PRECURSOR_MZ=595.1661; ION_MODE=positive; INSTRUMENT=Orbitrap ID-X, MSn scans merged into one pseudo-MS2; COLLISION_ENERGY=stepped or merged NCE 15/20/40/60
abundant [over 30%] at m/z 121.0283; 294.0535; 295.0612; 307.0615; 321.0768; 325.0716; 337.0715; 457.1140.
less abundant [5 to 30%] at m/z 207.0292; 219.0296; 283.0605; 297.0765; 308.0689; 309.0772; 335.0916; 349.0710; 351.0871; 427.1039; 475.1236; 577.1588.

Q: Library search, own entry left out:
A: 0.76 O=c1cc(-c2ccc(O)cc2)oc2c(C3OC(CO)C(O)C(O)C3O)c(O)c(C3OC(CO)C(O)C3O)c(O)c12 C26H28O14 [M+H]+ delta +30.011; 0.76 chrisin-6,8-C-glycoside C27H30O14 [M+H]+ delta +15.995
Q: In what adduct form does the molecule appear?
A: [M+H]+
Q: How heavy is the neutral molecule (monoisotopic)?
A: 594.1585
Q: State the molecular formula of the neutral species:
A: C27H30O15
Q: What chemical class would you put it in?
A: Phenylpropanoids and polyketides > Flavonoids > Flavonoid glycosides
Q: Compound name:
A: Vicenin 2
Q: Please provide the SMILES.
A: O=c1cc(-c2ccc(O)cc2)oc2c(C3OC(CO)C(O)C(O)C3O)c(O)c(C3OC(CO)C(O)C(O)C3O)c(O)c12
Q: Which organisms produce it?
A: Passiflora incarnata, Citrus reticulata and 83 more
